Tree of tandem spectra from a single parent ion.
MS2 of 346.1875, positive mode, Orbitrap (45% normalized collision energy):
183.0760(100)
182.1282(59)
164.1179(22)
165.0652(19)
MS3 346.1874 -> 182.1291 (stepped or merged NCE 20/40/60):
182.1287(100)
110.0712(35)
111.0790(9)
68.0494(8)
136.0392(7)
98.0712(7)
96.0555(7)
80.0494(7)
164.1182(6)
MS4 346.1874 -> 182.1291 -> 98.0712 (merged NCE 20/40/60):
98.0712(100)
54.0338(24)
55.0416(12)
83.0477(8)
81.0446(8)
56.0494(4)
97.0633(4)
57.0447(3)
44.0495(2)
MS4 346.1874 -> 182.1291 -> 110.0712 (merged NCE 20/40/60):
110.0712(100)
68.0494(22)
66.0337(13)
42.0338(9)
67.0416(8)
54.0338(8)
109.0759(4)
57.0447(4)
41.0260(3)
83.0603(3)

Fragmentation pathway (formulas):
C17H24N5O3+ -(C8H8N2O2)-> C9H16N3O+ -(C5H8O)-> C4H8N3+
C17H24N5O3+ -(C8H8N2O2)-> C9H16N3O+ -(C4H8O)-> C5H8N3+
1. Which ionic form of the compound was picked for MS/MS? [M+H]+
2. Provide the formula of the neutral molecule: C17H23N5O3
3. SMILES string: Cc1nn(C)c(=O)c(C(=O)Nc2cc(C3CCCOC3)nn2C)c1C
